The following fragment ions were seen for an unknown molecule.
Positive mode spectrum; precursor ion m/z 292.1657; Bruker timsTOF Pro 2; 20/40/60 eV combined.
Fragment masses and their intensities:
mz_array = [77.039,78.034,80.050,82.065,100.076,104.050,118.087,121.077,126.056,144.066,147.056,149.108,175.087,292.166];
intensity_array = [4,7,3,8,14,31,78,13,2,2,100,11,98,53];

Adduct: [M+H]+
Precursor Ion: C15H22N3O3+
Fragments: 175.087 C10H11N2O+; 147.056 C8H7N2O+; 118.087 C5H12NO2+
Formula: C15H21N3O3
Smiles: O=C(Nc1ccc(C2CCC2)cn1)N1CC(O)CC1CO
